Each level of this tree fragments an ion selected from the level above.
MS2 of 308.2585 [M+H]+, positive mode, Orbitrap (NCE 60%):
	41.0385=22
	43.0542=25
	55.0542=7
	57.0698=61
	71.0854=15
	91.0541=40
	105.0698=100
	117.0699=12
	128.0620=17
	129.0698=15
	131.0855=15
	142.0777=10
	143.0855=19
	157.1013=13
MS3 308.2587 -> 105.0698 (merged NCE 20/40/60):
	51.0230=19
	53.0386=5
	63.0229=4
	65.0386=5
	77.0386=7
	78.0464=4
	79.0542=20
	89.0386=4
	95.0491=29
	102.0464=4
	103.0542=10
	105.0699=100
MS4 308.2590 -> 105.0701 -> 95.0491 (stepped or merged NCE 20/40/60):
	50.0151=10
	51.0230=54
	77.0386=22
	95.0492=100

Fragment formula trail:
C19H34NO2+ -(C11H25NO2)-> C8H9+
Molecular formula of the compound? C19H33NO2. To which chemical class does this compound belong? Organic nitrogen compounds > Organonitrogen compounds > Amines. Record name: Fingolimod. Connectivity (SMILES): C(CCCCC)CCc1ccc(CCC(N)(CO)CO)cc1.
